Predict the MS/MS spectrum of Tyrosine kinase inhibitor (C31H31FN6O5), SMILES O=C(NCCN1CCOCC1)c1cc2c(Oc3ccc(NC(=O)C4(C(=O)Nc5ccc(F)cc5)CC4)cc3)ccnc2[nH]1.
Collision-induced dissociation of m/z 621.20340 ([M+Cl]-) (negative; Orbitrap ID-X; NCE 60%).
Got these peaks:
250.06166; 100,
292.10849; 89,
224.08249; 80 "C13H10N3O-",
132.03290; 41,
110.04110; 37 "C6H5FN-",
178.06720; 27 "C10H9FNO-",
134.02472; 20 "C7H4NO2-",
175.06381; 20,
406.15134; 13 "C21H20N5O4-",
176.07153; 12 "C10H10NO2-",
380.17200; 11 "C20H22N5O3-",
197.07172; 10,
222.06665; 9 "C13H8N3O-",
223.07484; 5,
67.01859; 4 "C4H3O-",
448.19797; 4 "C24H26N5O4-",
133.04065; 3 "C7H5N2O-",
55.01890; 3 "C3H3O-",
160.07689; 3 "C10H10NO-"
